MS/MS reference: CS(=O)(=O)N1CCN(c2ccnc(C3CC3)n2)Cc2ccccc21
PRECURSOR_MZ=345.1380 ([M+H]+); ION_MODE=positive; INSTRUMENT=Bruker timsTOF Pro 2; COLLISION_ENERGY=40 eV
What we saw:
109.0764:4 119.0609:3[C7H7N2+] 130.0657:7[C9H8N+] 131.0734:17[C9H9N+] 134.0717:5[C7H8N3+] 135.0799:5 136.0876:30[C7H10N3+] 148.0876:100[C8H10N3+] 223.1088:2 224.1189:5[C14H14N3+] 237.1231:4 238.1340:17[C15H16N3+] 251.1298:34[C15H15N4+] 265.1456:15[C16H17N4+] 266.1518:10[C16H18N4+] 345.1388:6[C17H21N4O2S+]
CCS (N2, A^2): 172.6
